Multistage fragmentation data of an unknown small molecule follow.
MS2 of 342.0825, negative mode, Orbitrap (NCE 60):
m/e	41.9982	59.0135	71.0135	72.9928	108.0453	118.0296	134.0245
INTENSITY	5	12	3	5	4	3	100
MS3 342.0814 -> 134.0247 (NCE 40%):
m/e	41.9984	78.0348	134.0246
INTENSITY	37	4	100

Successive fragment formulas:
C14H16NO9- -(C7H12O7)-> C7H4NO2-
In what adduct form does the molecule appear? [M-H]-
Which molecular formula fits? C14H17NO9
Identify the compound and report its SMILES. O=C1C(OC2OC(CO)C(O)C(O)C2O)Oc2ccccc2N1O
Title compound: DIBOA beta-D-glucoside
